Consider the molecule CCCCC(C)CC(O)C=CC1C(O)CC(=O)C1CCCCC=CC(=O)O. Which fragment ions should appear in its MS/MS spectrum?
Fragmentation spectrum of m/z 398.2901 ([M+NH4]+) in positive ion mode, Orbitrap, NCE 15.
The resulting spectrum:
Large: 327.2317 345.2421
Medium: 283.2419 363.2522 137.1324 299.2373 309.2208 247.1328 81.0696 151.1476 245.1541 123.1164 317.2484 173.1320 229.1219 99.0801
